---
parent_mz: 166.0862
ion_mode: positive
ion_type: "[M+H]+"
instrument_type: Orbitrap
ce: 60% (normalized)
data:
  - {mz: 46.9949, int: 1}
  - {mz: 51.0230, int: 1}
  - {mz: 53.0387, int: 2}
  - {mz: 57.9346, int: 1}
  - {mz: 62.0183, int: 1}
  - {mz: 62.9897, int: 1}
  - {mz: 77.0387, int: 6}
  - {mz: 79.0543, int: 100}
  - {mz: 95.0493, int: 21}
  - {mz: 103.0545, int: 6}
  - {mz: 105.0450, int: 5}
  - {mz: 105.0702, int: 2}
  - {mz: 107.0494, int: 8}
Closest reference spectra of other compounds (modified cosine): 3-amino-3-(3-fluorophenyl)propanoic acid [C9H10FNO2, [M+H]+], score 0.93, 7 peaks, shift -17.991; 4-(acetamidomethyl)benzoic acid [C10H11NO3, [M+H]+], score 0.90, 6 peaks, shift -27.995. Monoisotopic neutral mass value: 165.0790. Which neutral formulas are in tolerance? C9H11NO2 (-0.3 ppm), C4H12ClN5 (+4.8 ppm). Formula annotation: C9H11NO2. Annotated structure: NC(CC(=O)O)c1ccccc1.
